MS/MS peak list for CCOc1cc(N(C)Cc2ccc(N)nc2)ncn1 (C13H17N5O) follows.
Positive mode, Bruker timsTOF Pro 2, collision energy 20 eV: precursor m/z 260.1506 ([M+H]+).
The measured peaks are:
mz: 107.0609, 126.0666, 154.0983, 166.0982, 260.1517
norm. int.: 52, 18, 100, 13, 73
label: C6H7N2+, C5H8N3O+, C7H12N3O+, C8H12N3O+, C13H18N5O+
